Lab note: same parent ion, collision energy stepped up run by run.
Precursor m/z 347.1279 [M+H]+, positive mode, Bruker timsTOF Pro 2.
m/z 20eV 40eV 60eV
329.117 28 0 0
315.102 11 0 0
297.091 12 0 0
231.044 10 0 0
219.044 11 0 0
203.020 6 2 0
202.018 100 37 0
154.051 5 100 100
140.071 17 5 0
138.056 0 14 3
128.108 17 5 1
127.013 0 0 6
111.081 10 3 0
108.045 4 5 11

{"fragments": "329.117 C14H21N2O5S+; 315.102 C13H19N2O5S+; 297.091 C13H17N2O4S+; 231.044 C8H11N2O4S+; 219.044 C7H11N2O4S+; 202.018 C7H8NO4S+; 140.071 C7H10NO2+; 138.056 C7H8NO2+", "formula": "C14H22N2O6S", "smiles": "COC(=O)c1cc(S(=O)(=O)NCC2(CCO)CCOC2)cn1C", "name": "methyl 4-({[3-(2-hydroxyethyl)oxolan-3-yl]methyl}sulfamoyl)-1-methyl-1H-pyrrole-2-carboxylate"}
